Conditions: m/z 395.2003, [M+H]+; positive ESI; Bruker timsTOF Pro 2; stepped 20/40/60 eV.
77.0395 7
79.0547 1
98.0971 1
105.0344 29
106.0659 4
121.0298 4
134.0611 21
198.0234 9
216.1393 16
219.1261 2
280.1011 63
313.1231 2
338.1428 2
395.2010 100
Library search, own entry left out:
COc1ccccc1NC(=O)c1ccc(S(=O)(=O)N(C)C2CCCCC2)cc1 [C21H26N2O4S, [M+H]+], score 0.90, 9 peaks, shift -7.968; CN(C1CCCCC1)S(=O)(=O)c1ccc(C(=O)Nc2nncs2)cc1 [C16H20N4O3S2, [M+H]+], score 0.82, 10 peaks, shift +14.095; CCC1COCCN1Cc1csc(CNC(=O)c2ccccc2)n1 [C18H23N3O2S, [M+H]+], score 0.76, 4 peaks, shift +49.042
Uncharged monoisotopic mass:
394.1926
Formula:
C20H30N2O4S
Diagnostic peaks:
105.0344 = benzoyl, 77.0395 = phenyl
Output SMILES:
CC1CN(C(=O)c2ccc(S(=O)(=O)N(C)C3CCCCC3)cc2)CCCO1
